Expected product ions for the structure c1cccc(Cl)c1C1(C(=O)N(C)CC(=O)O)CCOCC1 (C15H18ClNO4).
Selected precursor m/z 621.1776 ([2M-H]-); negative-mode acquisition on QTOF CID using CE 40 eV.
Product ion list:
strong (>30%): 310.0849 [C15H17ClNO4-]
medium (5-30%): 266.0953 [C14H17ClNO2-]
weak (<5%): 209.0736 [C12H14ClO-]
Collision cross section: 234.4
